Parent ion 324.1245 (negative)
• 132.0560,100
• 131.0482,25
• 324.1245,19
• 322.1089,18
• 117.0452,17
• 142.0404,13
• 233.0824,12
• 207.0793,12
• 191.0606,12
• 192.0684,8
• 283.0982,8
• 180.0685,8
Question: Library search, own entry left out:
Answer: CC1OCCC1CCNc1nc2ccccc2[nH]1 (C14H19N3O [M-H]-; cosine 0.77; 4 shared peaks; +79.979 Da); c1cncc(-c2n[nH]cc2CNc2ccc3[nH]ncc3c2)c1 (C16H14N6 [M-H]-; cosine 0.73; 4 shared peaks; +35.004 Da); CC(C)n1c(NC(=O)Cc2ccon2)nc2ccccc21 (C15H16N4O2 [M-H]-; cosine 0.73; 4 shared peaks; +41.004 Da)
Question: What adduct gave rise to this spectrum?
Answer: [M-H]-
Question: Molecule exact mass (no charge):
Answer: 325.1327
Question: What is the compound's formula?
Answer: C20H15N5
Question: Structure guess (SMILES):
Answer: c1cc(Nc2nc3ccccc3[nH]2)cc(-c2nc3ccccc3[nH]2)c1
Question: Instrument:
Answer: Orbitrap ID-X
Question: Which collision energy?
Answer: NCE 75%
